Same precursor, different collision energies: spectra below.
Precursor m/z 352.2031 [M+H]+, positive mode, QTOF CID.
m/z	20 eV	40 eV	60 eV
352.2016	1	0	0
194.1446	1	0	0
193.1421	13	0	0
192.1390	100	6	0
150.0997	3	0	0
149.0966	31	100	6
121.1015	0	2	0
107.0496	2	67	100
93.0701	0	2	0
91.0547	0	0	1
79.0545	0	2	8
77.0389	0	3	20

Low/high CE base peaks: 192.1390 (C12H18NO+) / 107.0496 (C7H7O+).
Which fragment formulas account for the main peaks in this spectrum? 192.1390 C12H18NO+; 149.0966 C10H13O+; 107.0496 C7H7O+; 77.0389 C6H5+. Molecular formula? C21H25N3O2. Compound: methyl({[3-(4-methylphenyl)-1,2,4-oxadiazol-5-yl]methyl}){[3-(propan-2-yloxy)phenyl]methyl}amine. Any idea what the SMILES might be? Cc1ccc(-c2noc(CN(C)Cc3cccc(OC(C)C)c3)n2)cc1.
